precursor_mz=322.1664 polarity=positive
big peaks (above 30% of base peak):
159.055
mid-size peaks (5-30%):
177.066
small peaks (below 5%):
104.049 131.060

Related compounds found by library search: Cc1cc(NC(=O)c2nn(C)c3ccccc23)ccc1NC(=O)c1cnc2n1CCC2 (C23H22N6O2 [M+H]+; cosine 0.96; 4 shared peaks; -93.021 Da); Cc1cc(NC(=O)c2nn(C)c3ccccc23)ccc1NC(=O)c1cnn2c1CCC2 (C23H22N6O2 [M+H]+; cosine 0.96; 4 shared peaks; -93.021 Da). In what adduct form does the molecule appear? [M+H]+. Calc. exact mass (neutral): 321.1590. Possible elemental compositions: C18H19N5O (+0.5 ppm), C15H28FNOS2 (-1.6 ppm), C7H22ClF2N9O (-3.9 ppm), C16H24N3O2P (-4.6 ppm); 13 CHNOPSFCl formulas within 5 ppm. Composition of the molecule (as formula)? C18H19N5O. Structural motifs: amide, benzene ring, pyridine, pyrrolidine, pyrazole. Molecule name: N-[1-(1-METHYL-1H-INDAZOLE-3-CARBONYL)PYRROLIDIN-3-YL]PYRIDIN-3-AMINE. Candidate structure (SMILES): n1c(C(=O)N2CCC(Nc3cccnc3)C2)c2ccccc2n1C. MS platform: Orbitrap ID-X. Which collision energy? 60% (normalized).
